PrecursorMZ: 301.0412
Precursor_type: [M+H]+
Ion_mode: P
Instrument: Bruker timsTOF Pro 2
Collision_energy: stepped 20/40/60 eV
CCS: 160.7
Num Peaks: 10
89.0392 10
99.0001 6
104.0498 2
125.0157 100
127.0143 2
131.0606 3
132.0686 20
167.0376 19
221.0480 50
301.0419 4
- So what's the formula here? C12H13ClN2O3S
- Propose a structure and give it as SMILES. CS(=O)(=O)CCc1nc(Cc2ccccc2Cl)no1
